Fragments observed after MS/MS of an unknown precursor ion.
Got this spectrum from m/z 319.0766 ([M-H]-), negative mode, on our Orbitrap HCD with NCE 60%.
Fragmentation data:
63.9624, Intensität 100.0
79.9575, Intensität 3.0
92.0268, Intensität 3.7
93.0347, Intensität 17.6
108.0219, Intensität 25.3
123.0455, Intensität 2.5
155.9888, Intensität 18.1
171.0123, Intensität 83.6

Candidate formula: C15H16N2O4S
Structure, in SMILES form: COc1ccc(S(=O)(=O)NNC(=O)c2ccccc2C)cc1
Record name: 4-methoxy-N'-(2-methylbenzoyl)benzenesulfonohydrazide
